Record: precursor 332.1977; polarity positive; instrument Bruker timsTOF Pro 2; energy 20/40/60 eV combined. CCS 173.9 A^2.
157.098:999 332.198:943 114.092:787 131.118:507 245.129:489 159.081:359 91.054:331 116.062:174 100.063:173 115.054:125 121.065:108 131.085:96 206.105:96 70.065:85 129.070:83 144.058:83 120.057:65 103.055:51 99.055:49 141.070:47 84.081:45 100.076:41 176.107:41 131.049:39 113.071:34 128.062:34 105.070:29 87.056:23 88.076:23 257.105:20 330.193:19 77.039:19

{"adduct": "[M+H]+", "candidate_formulas": "C18H25N3O3 (+2.5 ppm), C16H27F2N3S (+3.2 ppm), C14H29F3NO2P (+4.9 ppm), C13H25F4N3O2 (+6.4 ppm); 24 CHNOPSFCl formulas within 10 ppm", "formula": "C18H25N3O3", "fragments": "157.098 C7H13N2O2+, 131.118 C6H15N2O+, 114.092 C6H12NO+", "smiles": "O(CC#C)c1ccc(CCNC(=O)NCCN2CCOCC2)cc1"}
